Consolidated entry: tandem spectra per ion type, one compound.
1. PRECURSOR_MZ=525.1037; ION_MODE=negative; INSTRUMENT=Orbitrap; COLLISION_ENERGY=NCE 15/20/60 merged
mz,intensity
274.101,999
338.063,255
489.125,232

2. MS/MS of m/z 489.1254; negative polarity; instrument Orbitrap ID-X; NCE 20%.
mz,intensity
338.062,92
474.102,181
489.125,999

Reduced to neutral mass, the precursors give 490.1343 from 525.1037 as [M+Cl]-; 490.1327 from 489.1254 as [M-H]-.
{"formula": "C22H26N4O5S2", "fragments": "from the [M+Cl]- precursor, 489.125 C22H25N4O5S2-; 338.063 C14H16N3O3S2-", "class": "Sulfanilides", "smiles": "COc1ccc(NS(=O)(=O)c2cc(-c3nc(C)c(C(=O)N4CCCC4)s3)n(C)c2)c(OC)c1"}
